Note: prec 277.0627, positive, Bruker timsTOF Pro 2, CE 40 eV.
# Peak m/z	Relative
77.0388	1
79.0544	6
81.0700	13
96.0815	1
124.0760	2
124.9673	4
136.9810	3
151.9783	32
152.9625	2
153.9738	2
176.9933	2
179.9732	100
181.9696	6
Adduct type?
[M+H]+
Monoisotopic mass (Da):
276.0544
Neutral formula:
C11H11F3N2OS
Functional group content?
amide; thiazole; trifluoromethyl
Canonical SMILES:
C1CCC2(NC(=O)c3ncsc3C(F)(F)F)CC12
